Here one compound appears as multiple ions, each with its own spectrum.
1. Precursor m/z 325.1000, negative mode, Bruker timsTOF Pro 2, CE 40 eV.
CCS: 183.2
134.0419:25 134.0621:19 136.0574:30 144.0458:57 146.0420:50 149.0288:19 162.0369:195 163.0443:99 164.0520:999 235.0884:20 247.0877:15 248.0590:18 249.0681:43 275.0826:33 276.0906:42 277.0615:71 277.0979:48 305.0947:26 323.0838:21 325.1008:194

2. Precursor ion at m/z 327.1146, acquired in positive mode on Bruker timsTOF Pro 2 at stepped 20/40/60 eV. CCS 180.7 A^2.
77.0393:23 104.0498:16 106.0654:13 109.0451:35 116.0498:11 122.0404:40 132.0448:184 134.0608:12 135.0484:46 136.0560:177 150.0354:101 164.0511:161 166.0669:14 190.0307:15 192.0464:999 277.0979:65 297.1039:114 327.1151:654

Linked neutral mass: 326.1073 from 325.1000 as [M-H]-, 326.1073 from 327.1146 as [M+H]+
1. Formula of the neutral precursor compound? C18H15FN2O3
2. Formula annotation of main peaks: from the [M+H]+ precursor, 297.1039 C17H14FN2O2+, 192.0464 C10H7FNO2+, 164.0511 C9H7FNO+, 136.0560 C8H7FN+, 132.0448 C8H6NO+
3. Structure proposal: O=C1CCc2cc(C(=O)Nc3ccc4c(c3)COC4)c(F)cc2N1
